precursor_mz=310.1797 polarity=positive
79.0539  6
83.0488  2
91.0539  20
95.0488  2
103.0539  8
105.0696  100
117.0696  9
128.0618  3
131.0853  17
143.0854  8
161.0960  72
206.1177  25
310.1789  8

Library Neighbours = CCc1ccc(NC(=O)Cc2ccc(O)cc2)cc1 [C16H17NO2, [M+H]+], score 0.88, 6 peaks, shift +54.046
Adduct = [M+H]+
Formula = C20H23NO2
Fragments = 206.1177 C12H16NO2+, 161.0960 C11H13O+, 105.0696 C8H9+
Diagnostic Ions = 91.0539 = benzyl/tropylium
Groups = amide, benzene ring
Smiles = CC(NC(=O)C1(c2ccccc2)CCOCC1)c1ccccc1
Instrument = Orbitrap ID-X
Collision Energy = stepped or merged NCE 20/30/60
